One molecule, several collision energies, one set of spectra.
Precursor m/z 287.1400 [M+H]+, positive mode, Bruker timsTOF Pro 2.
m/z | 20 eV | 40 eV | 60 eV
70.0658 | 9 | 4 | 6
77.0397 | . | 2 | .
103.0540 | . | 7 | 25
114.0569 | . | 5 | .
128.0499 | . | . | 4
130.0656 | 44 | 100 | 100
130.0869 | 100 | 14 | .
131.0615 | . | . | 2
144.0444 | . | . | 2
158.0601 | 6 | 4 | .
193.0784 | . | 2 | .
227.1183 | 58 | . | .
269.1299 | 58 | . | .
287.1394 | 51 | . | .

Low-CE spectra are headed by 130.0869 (C6H12NO2+); high-CE spectra are headed by 130.0656 (C9H8N+).
Fragments	269.1299 C16H17N2O2+; 227.1183 C14H15N2O+; 130.0869 C6H12NO2+; 130.0656 C9H8N+
Formula	C16H18N2O3
Smiles	O=C(O)CC1CCCN1C(=O)Cc1c[nH]c2ccccc12
